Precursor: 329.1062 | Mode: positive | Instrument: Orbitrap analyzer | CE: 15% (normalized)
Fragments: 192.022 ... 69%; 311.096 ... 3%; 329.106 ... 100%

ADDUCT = [M+H]+
CANDIDATE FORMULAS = C8H17F5N4O2S (-1.0 ppm), C16H16N4O2S (-1.4 ppm), C15H20O6S (+2.6 ppm), C24H12N2 (-3.4 ppm); 33 CHNOPSFCl formulas within 5 ppm
FORMULA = C16H16N4O2S
FRAGMENTS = 192.022 C8H6N3OS+
GROUPS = amide, thioether, benzene ring, pyridine
SMILES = CCOc1ccc(NC(=O)CSc2nnc3ccccn23)cc1
